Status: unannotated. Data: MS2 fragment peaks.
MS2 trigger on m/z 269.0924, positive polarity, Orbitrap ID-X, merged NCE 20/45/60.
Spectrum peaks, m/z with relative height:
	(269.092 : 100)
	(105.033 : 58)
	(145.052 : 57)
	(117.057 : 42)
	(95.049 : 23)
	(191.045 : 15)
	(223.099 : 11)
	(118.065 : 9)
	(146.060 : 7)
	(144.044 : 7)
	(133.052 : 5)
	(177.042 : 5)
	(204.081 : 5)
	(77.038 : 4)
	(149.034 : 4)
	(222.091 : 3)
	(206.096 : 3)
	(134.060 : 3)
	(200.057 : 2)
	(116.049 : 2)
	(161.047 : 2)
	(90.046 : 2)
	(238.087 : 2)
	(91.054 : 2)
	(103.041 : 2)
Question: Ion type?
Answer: [M+H]+
Question: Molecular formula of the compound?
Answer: C15H12N2O3
Question: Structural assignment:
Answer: O=C(C=CNc1cccc([N+](=O)[O-])c1)c1ccccc1
